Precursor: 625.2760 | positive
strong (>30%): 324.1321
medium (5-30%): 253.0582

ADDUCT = [2M+Na]+
FORMULA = C16H19N3O3
FRAGMENTS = 324.1321 C16H19N3NaO3+, 253.0582 C12H10N2NaO3+
SMILES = CCOC(=O)c1[nH]c2ccccc2c1NC(=O)N1CCCC1
INSTRUMENT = Bruker timsTOF Pro 2
COLLISION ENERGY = 40 eV
CCS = 238.1
